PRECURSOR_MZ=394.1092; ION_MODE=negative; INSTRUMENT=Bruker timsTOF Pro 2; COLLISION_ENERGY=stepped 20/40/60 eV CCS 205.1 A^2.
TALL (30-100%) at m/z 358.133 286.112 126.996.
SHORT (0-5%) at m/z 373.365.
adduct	[M+Cl]-
candidate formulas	C19H22ClN3O2 (-0.7 ppm), C17H18F5N3 (-6.4 ppm), C12H25NO11 (-8.2 ppm); 67 CHNOPSFCl formulas within 10 ppm
formula	C19H22ClN3O2
fragments	358.133 C19H21ClN3O2-, 286.112 C16H17ClN3-, 126.996 C6H4ClO-
neutral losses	ClH (hydrogen chloride) to 358.133
smiles	c1(OC(C)C(=O)Nc2ccc(N3CCCCC3)nc2)ccccc1Cl
